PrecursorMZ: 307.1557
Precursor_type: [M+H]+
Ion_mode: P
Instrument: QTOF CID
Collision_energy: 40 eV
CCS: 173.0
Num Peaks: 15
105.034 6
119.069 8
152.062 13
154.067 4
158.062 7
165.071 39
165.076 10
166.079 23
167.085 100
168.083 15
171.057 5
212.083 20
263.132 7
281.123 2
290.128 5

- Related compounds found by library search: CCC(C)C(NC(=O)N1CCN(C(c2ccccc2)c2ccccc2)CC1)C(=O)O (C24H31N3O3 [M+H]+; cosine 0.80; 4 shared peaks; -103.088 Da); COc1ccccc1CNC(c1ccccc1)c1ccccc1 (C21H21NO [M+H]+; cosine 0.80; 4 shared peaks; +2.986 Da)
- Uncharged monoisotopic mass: 306.1481
- Formula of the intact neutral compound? C18H18N4O
- MS2 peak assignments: 167.085 C13H11+, 166.079 C13H10+, 165.071 C13H9+
- Structure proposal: Cn1ccc(NC(=O)NC(c2ccccc2)c2ccccc2)n1
